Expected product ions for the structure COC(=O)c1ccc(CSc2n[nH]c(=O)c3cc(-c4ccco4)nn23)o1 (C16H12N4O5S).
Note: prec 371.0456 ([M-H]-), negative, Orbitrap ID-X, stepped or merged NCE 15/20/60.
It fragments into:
strong (>30%): 158.036 232.005
medium (5-30%): 102.035 116.027 130.041 147.999 177.012 247.029 [C10H7N4O2S-] 371.045 [C16H11N4O5S-]
weak (<5%): 41.998 [CNO-] 57.975 315.043
